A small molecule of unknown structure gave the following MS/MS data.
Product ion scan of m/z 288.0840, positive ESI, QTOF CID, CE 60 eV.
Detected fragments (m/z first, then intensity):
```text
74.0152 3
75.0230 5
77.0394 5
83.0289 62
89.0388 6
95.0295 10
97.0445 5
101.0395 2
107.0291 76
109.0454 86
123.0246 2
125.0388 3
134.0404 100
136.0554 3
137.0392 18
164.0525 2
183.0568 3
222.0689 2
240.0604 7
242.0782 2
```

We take [M+H-H2O]+, so the intact neutral weighs 288.0840 + 17.0033 = 305.0873 Da.
Formula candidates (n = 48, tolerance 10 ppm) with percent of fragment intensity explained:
C13H14F3NO4 -0.7 ppm, 98%
C9H13F2N7OS +0.8 ppm, 99%
C16H13F2NO3 +3.1 ppm, 99%
C16H16FNO2S -4.2 ppm, 99%
C10H14F2N5O2P +6.5 ppm, 98%
Tied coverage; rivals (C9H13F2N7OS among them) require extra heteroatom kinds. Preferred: C16H13F2NO3, +3.1 ppm, RDBE 10.
Going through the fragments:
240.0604 C15H8F2N+, loss of CH4O2
137.0392 C8H6FO+, loss of C8H6FNO
134.0404 C8H5FN+, loss of C8H7FO2
109.0454 C7H6F+, loss of C9H6FNO2; fluorobenzyl
107.0291 C7H4F+, loss of C9H8FNO2
95.0295 C6H4F+, loss of C10H8FNO2
89.0388 C7H5+, loss of C9H7F2NO2
Substructure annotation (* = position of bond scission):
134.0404 *Cc1cc(F)ccc1C#N
109.0454 *Cc1cc(F)ccc1*
107.0291 *Cc1cc(F)ccc1*
95.0295 *c1ccc(F)cc1*
Thus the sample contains 4-fluoro-2-{[4-fluoro-2,6-bis(hydroxymethyl)phenoxy]methyl}benzonitrile (C16H13F2NO3), drawn as N#Cc1ccc(F)cc1COc1c(CO)cc(F)cc1CO.
